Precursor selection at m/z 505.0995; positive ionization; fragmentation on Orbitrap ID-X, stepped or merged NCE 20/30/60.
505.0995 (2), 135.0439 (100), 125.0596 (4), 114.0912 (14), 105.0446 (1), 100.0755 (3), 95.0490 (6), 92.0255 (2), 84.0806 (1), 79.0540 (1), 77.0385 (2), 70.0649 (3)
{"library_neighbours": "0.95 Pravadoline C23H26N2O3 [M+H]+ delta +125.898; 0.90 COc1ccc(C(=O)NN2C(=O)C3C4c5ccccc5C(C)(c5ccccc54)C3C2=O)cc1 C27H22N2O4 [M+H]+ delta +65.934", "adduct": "[M+H]+", "formula": "C23H25IN2O3", "fragments": "135.0439 C8H7O2+; 114.0912 C6H12NO+; 95.0490 C6H7O+", "rdbe": "12", "smiles": "COc1ccc(C(=O)c2c(C)n(CCN3CCOCC3)c3cc(I)ccc23)cc1"}
